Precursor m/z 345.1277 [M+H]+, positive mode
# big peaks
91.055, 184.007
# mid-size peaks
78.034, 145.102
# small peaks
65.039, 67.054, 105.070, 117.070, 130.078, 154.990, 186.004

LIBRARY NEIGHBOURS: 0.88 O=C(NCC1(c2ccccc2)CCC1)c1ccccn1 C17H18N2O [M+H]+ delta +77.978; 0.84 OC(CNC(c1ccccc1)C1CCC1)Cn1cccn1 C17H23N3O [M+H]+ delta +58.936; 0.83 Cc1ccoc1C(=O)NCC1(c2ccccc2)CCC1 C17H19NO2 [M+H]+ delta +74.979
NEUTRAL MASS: 344.1195
FORMULA: C18H20N2O3S
FRAGMENTS: 184.007 C7H6NO3S+; 145.102 C11H13+; 117.070 C9H9+; 91.055 C7H7+; 78.034 C5H4N+; 67.054 C5H7+
SMILES: O=C(CS(=O)(=O)c1ccccn1)NCC1(c2ccccc2)CCC1
INSTRUMENT: Bruker timsTOF Pro 2
COLLISION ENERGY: 40 eV
CCS: 181.1
